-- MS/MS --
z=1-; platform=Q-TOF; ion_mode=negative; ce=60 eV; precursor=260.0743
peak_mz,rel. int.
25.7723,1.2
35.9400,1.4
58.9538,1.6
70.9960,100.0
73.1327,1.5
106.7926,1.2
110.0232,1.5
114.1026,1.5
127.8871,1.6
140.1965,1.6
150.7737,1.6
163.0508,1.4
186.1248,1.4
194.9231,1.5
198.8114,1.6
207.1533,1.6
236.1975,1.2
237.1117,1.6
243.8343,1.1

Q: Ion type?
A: [M-H]-
Q: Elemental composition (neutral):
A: C14H15NO2S
Q: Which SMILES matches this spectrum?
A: Cc1nc(C(C)(C)c2ccccc2)sc1C(=O)O
Q: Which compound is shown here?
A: 4-methyl-2-(2-phenylpropan-2-yl)-1,3-thiazole-5-carboxylic acid
